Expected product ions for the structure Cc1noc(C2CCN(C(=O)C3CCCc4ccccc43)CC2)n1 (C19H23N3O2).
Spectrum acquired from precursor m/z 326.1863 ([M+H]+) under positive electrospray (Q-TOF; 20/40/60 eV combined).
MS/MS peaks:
Ion m/z    height [%] ion
--------------------------------
84.0811    5          C5H10N+
91.0549    30         C7H7+
112.0765   4          C6H10NO+
115.0552   3          C9H7+
116.0627   6          C9H8+
129.0708   5          C10H9+
131.0864   100        C10H11+
168.1139   51         C8H14N3O+
326.1867   30         C19H24N3O2+
